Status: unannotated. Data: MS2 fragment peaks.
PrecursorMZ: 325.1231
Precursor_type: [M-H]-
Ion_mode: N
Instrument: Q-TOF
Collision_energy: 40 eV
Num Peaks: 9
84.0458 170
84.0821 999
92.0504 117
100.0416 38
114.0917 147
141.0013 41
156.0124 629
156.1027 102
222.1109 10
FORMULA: C15H22N2O4S
GROUPS: amide, sulfonamide, benzene ring
SMILES: CC1CCOCCN1C(=O)CCNS(=O)(=O)c1ccccc1
